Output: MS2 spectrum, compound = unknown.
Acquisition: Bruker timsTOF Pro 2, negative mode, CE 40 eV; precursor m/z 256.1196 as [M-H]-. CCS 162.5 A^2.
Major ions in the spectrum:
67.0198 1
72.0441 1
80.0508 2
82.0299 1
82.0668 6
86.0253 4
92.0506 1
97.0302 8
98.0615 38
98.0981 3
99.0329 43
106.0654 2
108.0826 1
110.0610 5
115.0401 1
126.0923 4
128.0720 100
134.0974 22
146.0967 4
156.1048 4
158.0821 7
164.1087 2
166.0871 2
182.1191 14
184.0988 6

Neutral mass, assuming [M-H]-: 256.1196 + 1.0073 = 257.1269 Da.
Even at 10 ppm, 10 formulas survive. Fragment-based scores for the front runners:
C12H19NO5 +2.2 ppm, 100%
C10H21F2NO2S +3.0 ppm, 77%
C13H15N5O -3.0 ppm, 90%
C10H16FN5O2 -7.5 ppm, 100%
C11H20N3O2P -9.5 ppm, 95%
Equal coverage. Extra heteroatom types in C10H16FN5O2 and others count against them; C12H19NO5 stands (+2.2 ppm, RDBE 4).
Product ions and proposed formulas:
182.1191 C10H16NO2-, loss of C2H2O3
134.0974 C9H12N-, loss of C3H6O5
128.0720 C6H10NO2-, loss of C6H8O3
99.0329 C4H5NO2-, loss of C8H13O3
98.0615 C5H8NO-, loss of C7H10O4
Assigned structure O=C(O)CN(C(=O)C1CCCO1)C1CCOCC1; molecular formula C12H19NO5.
